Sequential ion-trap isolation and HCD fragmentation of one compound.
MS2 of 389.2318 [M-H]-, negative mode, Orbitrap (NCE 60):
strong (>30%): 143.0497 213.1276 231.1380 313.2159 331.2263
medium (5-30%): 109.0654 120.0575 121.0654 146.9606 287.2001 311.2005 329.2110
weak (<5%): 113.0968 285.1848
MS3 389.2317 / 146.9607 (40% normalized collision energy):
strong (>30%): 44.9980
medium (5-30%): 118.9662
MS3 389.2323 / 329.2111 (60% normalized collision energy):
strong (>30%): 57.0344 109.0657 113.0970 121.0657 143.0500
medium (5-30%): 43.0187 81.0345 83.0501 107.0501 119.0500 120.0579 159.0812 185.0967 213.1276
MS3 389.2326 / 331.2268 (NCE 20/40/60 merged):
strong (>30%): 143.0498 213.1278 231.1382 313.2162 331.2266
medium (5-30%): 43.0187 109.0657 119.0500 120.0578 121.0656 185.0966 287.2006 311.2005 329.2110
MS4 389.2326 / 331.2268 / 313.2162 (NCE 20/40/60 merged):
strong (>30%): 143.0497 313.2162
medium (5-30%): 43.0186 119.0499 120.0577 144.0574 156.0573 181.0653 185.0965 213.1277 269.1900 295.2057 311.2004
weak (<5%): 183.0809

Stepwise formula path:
C23H33O5-, minus C2H4O2 gives C21H29O3-
C23H33O5-, minus C2H2O2 gives C21H31O3-, minus H2O gives C21H29O2-
Question: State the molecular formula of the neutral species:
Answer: C23H34O5
Question: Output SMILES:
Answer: CCCCCC(O)CCC1C(O)CC2Cc3c(cccc3OCC(=O)O)CC21
Question: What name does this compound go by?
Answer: Treprostinil
